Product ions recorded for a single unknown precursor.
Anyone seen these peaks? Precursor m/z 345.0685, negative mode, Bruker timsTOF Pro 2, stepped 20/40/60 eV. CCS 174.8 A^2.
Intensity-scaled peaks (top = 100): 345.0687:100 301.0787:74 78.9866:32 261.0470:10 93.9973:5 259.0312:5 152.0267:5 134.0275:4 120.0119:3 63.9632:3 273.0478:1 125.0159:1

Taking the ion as [M-H]-, the neutral mass is 345.0685 + 1.0073 = 346.0758 Da.
Accurate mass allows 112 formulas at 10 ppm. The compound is C14H19ClN2O4S (+1.1 ppm, 6 rings plus double bonds).
Annotated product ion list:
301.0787 C13H18ClN2O2S-, loss of carbon dioxide (CO2)
261.0470 C10H14ClN2O2S-, loss of C4H4O2
259.0312 C10H12ClN2O2S-, loss of C4H6O2
152.0267 C8H7ClN-, loss of C6H11NO4S
134.0275 C4H8NO2S-, loss of C10H10ClNO2
120.0119 C3H6NO2S-, loss of C11H12ClNO2
93.9973 CH4NO2S-, loss of C13H14ClNO2
78.9866 CH3O2S-, loss of C13H15ClN2O2
63.9632 O2S-, loss of C14H18ClN2O2
Putative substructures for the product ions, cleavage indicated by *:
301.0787 *c1cccc(Cl)c1CN1CCN(S(C)(=O)=O)C(C)C1
93.9973 *N(*)S(C)(=O)=O
78.9866 *S(C)(=O)=O
Our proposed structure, c1ccc(Cl)c(CN2CCN(S(C)(=O)=O)C(C)C2)c1C(=O)O, matches the formula C14H19ClN2O4S.
